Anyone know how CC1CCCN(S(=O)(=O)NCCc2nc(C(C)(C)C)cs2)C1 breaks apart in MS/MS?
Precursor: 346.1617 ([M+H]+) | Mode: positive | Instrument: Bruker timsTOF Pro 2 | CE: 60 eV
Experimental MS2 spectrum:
155.077   100 (C8H13NS+); 140.054   47 (C7H10NS+); 168.085   13 (C9H14NS+); 153.060   13 (C8H11NS+); 154.069   11 (C8H12NS+); 152.054   9 (C8H10NS+); 100.113   9 (C6H14N+); 167.064   8 (C8H11N2S+); 99.027   7; 113.043   6; 168.072   4 (C8H12N2S+); 98.097   4 (C6H12N+); 183.096   3 (C9H15N2S+); 139.046   3 (C7H9NS+); 247.058   3 (C9H15N2O2S2+); 112.022   2 (C5H6NS+)
